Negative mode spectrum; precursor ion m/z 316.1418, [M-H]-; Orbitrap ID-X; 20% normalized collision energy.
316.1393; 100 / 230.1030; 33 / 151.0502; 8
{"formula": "C15H19N5O3", "precursor_ion": "C15H18N5O3-", "smiles": "CCOCC(=O)Nc1cc(C)nn1-c1nc(=O)c2c([nH]1)CCC2"}
